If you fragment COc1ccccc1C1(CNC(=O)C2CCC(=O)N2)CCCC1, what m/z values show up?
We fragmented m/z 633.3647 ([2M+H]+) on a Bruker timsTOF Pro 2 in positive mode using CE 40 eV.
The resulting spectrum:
- High [>30%]: 209.1292 [C11H17N2O2+]	317.1871 [C18H25N2O3+]
- Mid [5-30%]: 121.0654 [C8H9O+]	129.0664 [C5H9N2O2+]
- Low [<5%]: 84.0443 [C4H6NO+]	98.0965 [C6H12N+]	189.1282 [C13H17O+]	206.1551 [C13H20NO+]
